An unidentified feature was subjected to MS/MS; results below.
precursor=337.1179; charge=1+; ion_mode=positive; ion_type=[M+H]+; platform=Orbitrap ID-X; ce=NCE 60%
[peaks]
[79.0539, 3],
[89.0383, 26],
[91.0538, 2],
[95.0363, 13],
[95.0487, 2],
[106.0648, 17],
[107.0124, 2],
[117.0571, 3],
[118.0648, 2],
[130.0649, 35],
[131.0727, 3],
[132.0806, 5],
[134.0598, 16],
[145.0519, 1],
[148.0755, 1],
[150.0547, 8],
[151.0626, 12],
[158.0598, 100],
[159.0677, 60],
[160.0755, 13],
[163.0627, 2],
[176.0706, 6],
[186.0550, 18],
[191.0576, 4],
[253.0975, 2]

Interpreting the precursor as [M+H]+ gives M = 337.1179 - 1.0073, i.e. 336.1106 Da.
Considering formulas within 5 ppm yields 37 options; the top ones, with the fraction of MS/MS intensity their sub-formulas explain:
C19H16N2O4 -1.1 ppm, 99%
C14H17ClN6O2 +1.4 ppm, 100%
C13H17N6O3P +1.9 ppm, 100%
C12H13FN8O3 +3.4 ppm, 100%
Candidate C19H16N2O4 preferred (-1.1 ppm, RDBE 13); candidates such as C14H17ClN6O2 achieve the same coverage only with more heteroatom kinds.
Explained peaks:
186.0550 C11H8NO2+, loss of C8H9NO2
160.0755 C10H10NO+, loss of C9H7NO3
159.0677 C10H9NO+, loss of C9H8NO3
158.0598 C10H8NO+, loss of C9H9NO3
134.0598 C8H8NO+, loss of C11H9NO3
130.0649 C9H8N+, loss of C10H9NO4
106.0648 C7H8N+, loss of C12H9NO4
95.0363 C5H5NO+, loss of C14H12NO3
89.0383 C7H5+, loss of C12H12N2O4
Substructure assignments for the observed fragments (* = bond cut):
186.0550 *C(=O)c1cc(=O)n(C)c2ccccc12
160.0755 *c1cc(=O)n(C)c2ccccc12
159.0677 *c1cc(=O)n(C)c2ccccc12
158.0598 *c1cc(=O)n(C)c2ccccc12
Identification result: CeMMEC13 (C19H16N2O4) with SMILES c1(C(=O)Nc2ccc3c(c2)OCCO3)cc(=O)n(C)c2ccccc12.
